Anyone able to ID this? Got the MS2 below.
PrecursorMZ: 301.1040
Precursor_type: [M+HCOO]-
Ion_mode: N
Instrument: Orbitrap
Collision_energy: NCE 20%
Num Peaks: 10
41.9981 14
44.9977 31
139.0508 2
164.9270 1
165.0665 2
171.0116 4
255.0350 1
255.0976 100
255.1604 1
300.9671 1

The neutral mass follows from [M+HCOO]- as 301.1040 - 44.9982 = 256.1058 Da.
Of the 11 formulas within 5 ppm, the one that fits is C11H16N2O5 (-0.5 ppm, RDBE 5).
Main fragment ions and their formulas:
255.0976 C11H15N2O5-, loss of formic acid from the adduct (CH2O2)
41.9981 CNO-, loss of C11H17NO6; cyanate
Based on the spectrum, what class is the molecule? Pyrimidine 2-deoxyribonucleosides
Taken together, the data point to edoxudine (C11H16N2O5; CCc1cn(C2CC(O)C(CO)O2)c(=O)[nH]c1=O).
